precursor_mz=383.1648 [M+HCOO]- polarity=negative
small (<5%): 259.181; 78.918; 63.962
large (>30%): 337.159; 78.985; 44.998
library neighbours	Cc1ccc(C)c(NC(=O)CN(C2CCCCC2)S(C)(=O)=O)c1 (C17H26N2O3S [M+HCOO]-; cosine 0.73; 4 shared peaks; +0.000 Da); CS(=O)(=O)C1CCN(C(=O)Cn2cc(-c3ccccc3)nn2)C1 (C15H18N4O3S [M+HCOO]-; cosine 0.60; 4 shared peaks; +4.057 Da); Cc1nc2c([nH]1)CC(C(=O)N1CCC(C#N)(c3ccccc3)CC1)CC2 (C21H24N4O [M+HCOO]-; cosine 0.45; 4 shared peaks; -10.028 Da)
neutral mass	338.1664
formula	C17H26N2O3S
precursor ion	C18H27N2O5S-
smiles	CC(NC(=O)CN(C1CCCCC1)S(C)(=O)=O)c1ccccc1
instrument	Orbitrap ID-X
collision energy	NCE 20
